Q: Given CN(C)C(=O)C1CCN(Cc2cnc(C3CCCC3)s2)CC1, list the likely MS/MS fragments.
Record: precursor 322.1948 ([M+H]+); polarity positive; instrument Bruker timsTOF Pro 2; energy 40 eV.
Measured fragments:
166.0689:999 98.0061:785 149.0424:188 124.0220:154 100.0220:139 133.0890:103 79.0547:88 88.0219:79 132.0813:78 105.0701:45 112.0763:35 169.1339:35 77.0391:32 115.0545:28
CCS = 182.8
